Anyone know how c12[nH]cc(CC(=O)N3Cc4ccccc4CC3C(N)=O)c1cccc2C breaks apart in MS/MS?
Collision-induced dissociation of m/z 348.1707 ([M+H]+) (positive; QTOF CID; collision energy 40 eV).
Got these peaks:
picco 117.0564 int. 0.22 C8H7N+; picco 130.0677 int. 0.08;
picco 132.0816 int. 1.00 C9H10N+; picco 144.0803 int. 0.76 C10H10N+;
picco 145.0902 int. 0.10 C10H11N+; picco 177.1025 int. 0.13 C10H13N2O+;
picco 303.1497 int. 0.09 C20H19N2O+
CCS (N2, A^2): 248.4
